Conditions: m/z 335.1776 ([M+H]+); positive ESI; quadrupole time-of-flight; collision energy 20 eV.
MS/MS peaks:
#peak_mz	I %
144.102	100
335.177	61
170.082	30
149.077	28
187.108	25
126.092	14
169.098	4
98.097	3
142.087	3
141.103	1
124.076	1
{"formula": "C18H23FN2O3", "smiles": "CC1CN(C(=O)NC2CCCc3c(F)cccc32)CCC1C(=O)O"}
